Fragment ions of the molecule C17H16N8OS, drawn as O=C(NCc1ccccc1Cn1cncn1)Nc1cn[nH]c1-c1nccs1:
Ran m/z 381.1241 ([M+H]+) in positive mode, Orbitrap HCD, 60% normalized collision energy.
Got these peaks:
| m/z | rel. int. | ion |
|---|---|---|
| 58.995 | 49 |  |
| 93.070 | 101 | C7H9+ |
| 110.006 | 69 |  |
| 120.081 | 457 | C8H10N+ |
| 137.017 | 496 |  |
| 167.039 | 88 | C6H7N4S+ |
| 172.087 | 126 | C10H10N3+ |
| 193.018 | 999 | C7H5N4OS+ |
